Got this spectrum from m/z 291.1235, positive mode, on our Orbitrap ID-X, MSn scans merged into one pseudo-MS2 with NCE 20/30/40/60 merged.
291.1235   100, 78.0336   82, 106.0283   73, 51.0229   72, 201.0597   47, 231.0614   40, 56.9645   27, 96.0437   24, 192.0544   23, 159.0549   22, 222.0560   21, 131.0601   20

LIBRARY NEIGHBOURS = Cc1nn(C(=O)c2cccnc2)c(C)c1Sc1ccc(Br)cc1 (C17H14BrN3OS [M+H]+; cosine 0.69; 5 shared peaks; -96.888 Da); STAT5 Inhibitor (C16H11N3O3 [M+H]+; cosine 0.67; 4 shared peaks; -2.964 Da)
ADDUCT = [M+H-H2O]+
CANDIDATE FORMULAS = C17H16N4O2 (-1.7 ppm), C16H20O6 (+2.6 ppm), C11H22Cl2N6 (-4.9 ppm); 20 CHNOPSFCl formulas within 5 ppm
FORMULA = C17H16N4O2
RDBE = 12
CLASS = Azoles / Pyrazoles
GROUPS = amide; benzene ring; pyridine; pyrazole
SMILES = Cc1c(NC(=O)c2cccnc2)c(=O)n(-c2ccccc2)n1C
NAME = nifenazone
